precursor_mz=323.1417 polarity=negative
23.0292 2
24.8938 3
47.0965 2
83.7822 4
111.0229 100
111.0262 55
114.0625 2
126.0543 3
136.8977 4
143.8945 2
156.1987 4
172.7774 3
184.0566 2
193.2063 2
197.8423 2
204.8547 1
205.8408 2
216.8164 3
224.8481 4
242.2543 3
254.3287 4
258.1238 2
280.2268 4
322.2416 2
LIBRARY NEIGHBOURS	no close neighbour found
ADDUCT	[M-H]-
FORMULA	C16H21FN2O4
FRAGMENTS	111.0262 C6H4FO-
SMILES	c1(F)cccc(OCCNC(=O)C2(O)CCCN(C(C)=O)C2)c1
INSTRUMENT	Bruker timsTOF Pro 2
COLLISION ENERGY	60 eV
CCS	188.3
